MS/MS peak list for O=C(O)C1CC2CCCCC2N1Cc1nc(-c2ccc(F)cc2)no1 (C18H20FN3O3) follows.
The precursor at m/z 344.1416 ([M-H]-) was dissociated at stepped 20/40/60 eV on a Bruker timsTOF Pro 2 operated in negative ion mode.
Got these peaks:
179.120: I = 100;
300.152: I = 49 C17H19FN3O-;
167.119: I = 34;
195.114: I = 32;
344.142: I = 23 C18H19FN3O3-;
205.099: I = 12;
161.109: I = 12;
120.026: I = 9
Collision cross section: 190.1
